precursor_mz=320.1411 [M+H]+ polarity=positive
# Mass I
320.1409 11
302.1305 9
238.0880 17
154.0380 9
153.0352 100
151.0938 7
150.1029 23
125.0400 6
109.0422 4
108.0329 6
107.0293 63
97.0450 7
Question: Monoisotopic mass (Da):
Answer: 319.1332
Question: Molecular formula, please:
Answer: C16H18FN3O3
Question: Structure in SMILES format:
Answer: Cn1cc(C2OCCC2NC(=O)c2ccc(CO)c(F)c2)cn1
Question: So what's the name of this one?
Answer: 3-fluoro-4-(hydroxymethyl)-N-[(2R,3S)-2-(1-methyl-1H-pyrazol-4-yl)oxolan-3-yl]benzamide
Question: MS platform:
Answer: Bruker timsTOF Pro 2
Question: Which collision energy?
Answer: 20/40/60 eV combined
Question: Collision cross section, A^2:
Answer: 182.9
